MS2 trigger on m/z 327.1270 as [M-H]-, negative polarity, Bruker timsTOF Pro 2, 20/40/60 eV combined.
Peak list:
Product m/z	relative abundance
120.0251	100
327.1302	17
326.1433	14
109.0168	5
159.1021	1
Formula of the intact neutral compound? C17H17FN4O2
Top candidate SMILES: Cn1cc(C2OCCC2CNC(=O)c2ccc(F)c(C#N)c2)cn1
